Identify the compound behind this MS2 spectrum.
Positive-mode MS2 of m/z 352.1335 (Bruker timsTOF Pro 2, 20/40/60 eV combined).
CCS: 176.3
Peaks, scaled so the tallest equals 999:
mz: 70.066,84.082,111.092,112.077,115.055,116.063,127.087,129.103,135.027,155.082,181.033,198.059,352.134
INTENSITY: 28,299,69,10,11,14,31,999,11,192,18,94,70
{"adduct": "[M+H]+", "neutral_mass": "351.1253", "precursor_ion": "C16H22N3O4S+", "fragments": "198.059 C9H12NO2S+; 155.082 C7H11N2O2+; 129.103 C6H13N2O+; 127.087 C6H11N2O+; 111.092 C6H11N2+; 84.082 C5H10N+", "diagnostic_ions": "84.082 = tetrahydropyridinium (piperidine type)", "formula": "C16H21N3O4S", "rdbe": "8", "groups": "lactam; urea; benzene ring", "smiles": "CN1CCCC(NC(=O)NCC2CS(=O)(=O)c3ccccc32)C1=O"}
